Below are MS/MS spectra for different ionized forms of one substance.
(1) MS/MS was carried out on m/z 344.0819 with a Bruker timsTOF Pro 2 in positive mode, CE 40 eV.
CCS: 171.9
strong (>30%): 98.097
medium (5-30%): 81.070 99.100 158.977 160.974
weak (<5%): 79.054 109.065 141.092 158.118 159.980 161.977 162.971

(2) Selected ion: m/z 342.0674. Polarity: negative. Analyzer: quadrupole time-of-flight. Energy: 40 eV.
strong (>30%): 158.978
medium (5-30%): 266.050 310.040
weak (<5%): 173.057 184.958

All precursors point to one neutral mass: 343.0746 from 344.0819 as [M+H]+, 343.0747 from 342.0674 as [M-H]-.
MolecularFormula:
C16H19Cl2NO3
Fragment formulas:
from the [M+H]+ precursor, 158.977 C7H5Cl2+, 141.092 C8H13O2+, 98.097 C6H12N+, 81.070 C6H9+
Canonical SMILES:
COC(=O)C1(NC(=O)Cc2ccc(Cl)c(Cl)c2)CCCCC1
